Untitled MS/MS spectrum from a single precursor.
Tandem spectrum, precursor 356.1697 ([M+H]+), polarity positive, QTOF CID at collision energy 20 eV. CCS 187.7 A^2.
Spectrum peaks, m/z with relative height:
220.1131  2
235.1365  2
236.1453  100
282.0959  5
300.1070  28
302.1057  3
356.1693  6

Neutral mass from [M+H]+: 356.1697 - 1.0073 = 355.1624 Da.
Taking C18H26FNO3S from the 48 candidates at 10 ppm (+1.9 ppm error, RDBE 6).
Which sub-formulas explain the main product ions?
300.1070 C14H19FNO3S+, loss of butene (C4H8)
282.0959 C14H17FNO2S+, loss of C4H10O
236.1453 C14H19FNO+, loss of C4H8O2S
Substructure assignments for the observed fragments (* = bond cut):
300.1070 *S(=O)(=O)CC(=O)N1CCC(Cc2cccc(F)c2)CC1
236.1453 *CC(=O)N1CCC(Cc2cccc(F)c2)CC1
Structure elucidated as CC(C)(C)S(=O)(=O)CC(=O)N1CCC(Cc2cccc(F)c2)CC1; its formula is C18H26FNO3S.
